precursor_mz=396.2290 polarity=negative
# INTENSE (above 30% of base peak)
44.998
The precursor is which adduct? [M+HCOO]-. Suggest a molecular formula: C22H29N3O. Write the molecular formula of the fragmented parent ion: C23H30N3O3-. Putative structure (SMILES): Cc1cc(N2CCC(CNC(=O)CCCc3ccccc3)CC2)ccn1. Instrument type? Orbitrap ID-X. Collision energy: 60% (normalized).
